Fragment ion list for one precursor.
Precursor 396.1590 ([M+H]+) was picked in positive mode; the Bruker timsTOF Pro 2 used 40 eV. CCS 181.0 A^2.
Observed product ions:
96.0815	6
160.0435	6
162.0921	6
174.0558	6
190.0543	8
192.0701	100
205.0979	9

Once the [M+H]+ adduct is accounted for, M = 396.1590 - 1.0073 = 395.1517 Da.
Elemental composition C18H25N3O5S (+0.6 ppm, RDBE 8), picked from 118 formulas within 10 ppm.
Formulas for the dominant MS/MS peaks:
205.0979 C11H13N2O2+, loss of C7H13NO3S
192.0701 C7H14NO3S+, loss of C11H12N2O2
190.0543 C7H12NO3S+, loss of C11H14N2O2
174.0558 C10H8NO2+, loss of C8H18N2O3S
162.0921 C10H12NO+, loss of C8H14N2O4S
160.0435 C6H10NO2S+, loss of C12H16N2O3
96.0815 C6H10N+, loss of C12H16N2O5S
Fragment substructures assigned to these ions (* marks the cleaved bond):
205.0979 *C(=O)NCCc1cccc(C(=O)NC)c1
192.0701 *N1CC2C(OC)CS(=O)(=O)C2C1
190.0543 *N1CC2C(OC)CS(=O)(=O)C2C1
174.0558 *C(=O)NCCc1cccc(C(*)=O)c1
It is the C18H25N3O5S compound drawn as CNC(=O)c1cccc(CCNC(=O)N2CC3C(OC)CS(=O)(=O)C3C2)c1.
